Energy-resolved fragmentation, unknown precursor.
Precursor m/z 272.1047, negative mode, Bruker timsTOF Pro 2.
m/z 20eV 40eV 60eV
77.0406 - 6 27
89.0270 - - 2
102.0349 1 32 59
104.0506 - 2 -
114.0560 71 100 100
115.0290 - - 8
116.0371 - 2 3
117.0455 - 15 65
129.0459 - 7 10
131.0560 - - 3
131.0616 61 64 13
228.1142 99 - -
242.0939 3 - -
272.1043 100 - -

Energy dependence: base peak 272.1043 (C14H14N3O3-) at low CE -> 114.0560 (C5H8NO2-) at high CE.
1. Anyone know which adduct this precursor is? [M-H]-
2. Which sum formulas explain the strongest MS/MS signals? 228.1142 C13H14N3O-, 131.0616 C8H7N2-, 129.0459 C8H5N2-, 117.0455 C7H5N2-, 114.0560 C5H8NO2-, 102.0349 C7H4N-
3. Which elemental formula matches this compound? C14H15N3O3
4. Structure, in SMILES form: O=C(O)C1CCN(C(=O)Cn2ncc3ccccc32)C1
